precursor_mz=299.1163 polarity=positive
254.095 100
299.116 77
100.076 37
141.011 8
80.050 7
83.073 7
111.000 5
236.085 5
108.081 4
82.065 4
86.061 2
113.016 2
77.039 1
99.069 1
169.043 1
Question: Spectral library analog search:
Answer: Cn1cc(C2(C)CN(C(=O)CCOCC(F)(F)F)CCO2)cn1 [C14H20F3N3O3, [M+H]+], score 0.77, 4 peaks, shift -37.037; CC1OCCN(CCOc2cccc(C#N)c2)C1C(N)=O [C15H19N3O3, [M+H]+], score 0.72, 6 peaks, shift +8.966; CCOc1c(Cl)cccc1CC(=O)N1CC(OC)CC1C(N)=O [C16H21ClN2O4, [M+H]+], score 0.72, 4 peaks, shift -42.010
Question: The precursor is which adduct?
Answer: [M+H]+
Question: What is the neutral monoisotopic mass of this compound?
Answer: 298.1084
Question: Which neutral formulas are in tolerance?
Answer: C14H19ClN2O3 (+2.0 ppm), C10H20F2N4S2 (-2.4 ppm), C12H18N4O3S (-3.1 ppm), C15H14N4O3 (+8.2 ppm), C7H15F5N4O3 (+8.7 ppm); 38 CHNOPSFCl formulas within 10 ppm
Question: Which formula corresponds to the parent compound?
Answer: C14H19ClN2O3
Question: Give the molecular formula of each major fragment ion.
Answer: 254.095 C13H17ClNO2+; 141.011 C7H6ClO+; 100.076 C5H10NO+
Question: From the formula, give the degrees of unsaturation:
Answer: 6
Question: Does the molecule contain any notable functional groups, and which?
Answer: amide, alcohol, tertiary amine, benzene ring, pyrrolidine, aryl chloride
Question: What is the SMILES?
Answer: Clc1ccc(OCCCN2CC(O)CC2C(N)=O)cc1
Question: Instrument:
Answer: Bruker timsTOF Pro 2
Question: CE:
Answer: stepped 20/40/60 eV
